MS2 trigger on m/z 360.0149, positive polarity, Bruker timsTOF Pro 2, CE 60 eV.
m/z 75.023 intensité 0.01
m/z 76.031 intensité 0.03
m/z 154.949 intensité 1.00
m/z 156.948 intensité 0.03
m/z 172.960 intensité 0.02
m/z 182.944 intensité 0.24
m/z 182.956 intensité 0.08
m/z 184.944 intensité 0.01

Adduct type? [M+H]+. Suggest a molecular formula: C16H11BrFN3O. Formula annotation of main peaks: 182.944 C7H4BrO+, 154.949 C6H4Br+. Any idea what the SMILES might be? O=C(Nc1cnn(-c2ccccc2F)c1)c1cccc(Br)c1. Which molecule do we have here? 3-bromo-N-[1-(2-fluorophenyl)-1H-pyrazol-4-yl]benzamide.
